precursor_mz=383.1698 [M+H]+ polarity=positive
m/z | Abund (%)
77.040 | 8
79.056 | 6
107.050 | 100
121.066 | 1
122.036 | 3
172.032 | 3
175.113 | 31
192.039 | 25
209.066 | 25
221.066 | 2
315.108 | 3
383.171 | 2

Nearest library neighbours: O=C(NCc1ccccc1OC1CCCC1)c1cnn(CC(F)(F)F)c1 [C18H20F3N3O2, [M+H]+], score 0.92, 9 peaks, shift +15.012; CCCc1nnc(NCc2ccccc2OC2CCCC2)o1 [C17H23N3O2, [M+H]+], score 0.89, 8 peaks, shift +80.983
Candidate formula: C18H21F3N4O2
Substructures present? urea; benzene ring; pyrazole; trifluoromethyl
Structure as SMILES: O=C(NCc1ccccc1OC1CCCC1)Nc1ccn(CC(F)(F)F)n1
Which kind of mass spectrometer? Bruker timsTOF Pro 2
CE: stepped 20/40/60 eV
Collision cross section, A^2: 187.7
